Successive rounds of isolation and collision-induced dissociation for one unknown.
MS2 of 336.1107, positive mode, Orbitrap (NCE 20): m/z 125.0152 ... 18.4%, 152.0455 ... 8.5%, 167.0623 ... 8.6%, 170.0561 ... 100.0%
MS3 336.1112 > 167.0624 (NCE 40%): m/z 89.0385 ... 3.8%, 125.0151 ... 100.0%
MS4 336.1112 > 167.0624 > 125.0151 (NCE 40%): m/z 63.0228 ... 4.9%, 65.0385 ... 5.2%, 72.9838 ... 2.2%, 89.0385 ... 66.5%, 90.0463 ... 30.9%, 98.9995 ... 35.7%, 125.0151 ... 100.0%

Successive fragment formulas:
C16H19ClN3O3+ -(C6H7N3O3)-> C10H12Cl+ -(C3H6)-> C7H6Cl+
- What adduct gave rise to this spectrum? [M+H]+
- Which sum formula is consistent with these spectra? C16H18ClN3O3
- What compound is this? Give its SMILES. CC(C)(Cc1ccccc1Cl)NC(=O)Cn1ccc(C(=O)O)n1
